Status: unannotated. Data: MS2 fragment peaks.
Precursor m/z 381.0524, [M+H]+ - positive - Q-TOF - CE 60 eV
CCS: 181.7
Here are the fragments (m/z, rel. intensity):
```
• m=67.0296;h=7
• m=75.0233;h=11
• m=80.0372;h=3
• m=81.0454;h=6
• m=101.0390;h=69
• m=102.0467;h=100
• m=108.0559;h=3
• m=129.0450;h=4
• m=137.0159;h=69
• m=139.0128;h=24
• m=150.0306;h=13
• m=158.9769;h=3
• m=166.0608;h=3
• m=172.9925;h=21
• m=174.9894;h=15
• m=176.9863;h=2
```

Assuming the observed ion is [M+H]+, M is 381.0524 - 1.0073 = 380.0451 Da.
Within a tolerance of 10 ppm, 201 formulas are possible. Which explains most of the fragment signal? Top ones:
C12H9FN8O4S -0.1 ppm, 100%
C9H14Cl2N10OS +0.4 ppm, 100%
C16H14Cl2N4O3 +2.2 ppm, 100%
Equal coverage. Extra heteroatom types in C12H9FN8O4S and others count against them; C16H14Cl2N4O3 stands (+2.2 ppm, RDBE 11).
Candidate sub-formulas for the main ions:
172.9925 C8H7Cl2+, loss of C8H8N4O3
150.0306 C6H4N3O2+, loss of C10H11Cl2NO
137.0159 C8H6Cl+, loss of C8H9ClN4O3
108.0559 C5H6N3+, loss of C11H9Cl2NO3
102.0467 C8H6+, loss of C8H9Cl2N4O3
101.0390 C8H5+, loss of C8H10Cl2N4O3
75.0233 C6H3+, loss of C10H12Cl2N4O3
Likely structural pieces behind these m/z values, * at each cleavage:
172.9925 *CCc1c(Cl)cccc1Cl
Compound: c1ccc(Cl)c(CCNC(=O)c2nn(C)c(=O)c3noc(C)c23)c1Cl; Formula: C16H14Cl2N4O3
